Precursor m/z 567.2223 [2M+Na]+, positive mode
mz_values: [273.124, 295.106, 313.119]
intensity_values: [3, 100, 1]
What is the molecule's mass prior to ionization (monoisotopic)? 272.1161. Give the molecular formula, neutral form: C15H16N2O3. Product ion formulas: 295.106 C15H16N2NaO3+. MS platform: Bruker timsTOF Pro 2. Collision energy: stepped 20/40/60 eV. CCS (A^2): 226.7.
